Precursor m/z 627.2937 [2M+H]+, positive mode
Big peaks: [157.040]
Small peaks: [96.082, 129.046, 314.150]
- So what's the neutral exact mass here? 313.1426
- So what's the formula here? C17H19N3O3
- Determine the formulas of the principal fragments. 157.040 C9H5N2O+; 96.082 C6H10N+
- Enter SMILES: O=C(O)CCC1CCCN(C(=O)c2ccc3nccnc3c2)C1
- Which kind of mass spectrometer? Bruker timsTOF Pro 2
- Energy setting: 60 eV
- Collision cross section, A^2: 237.6
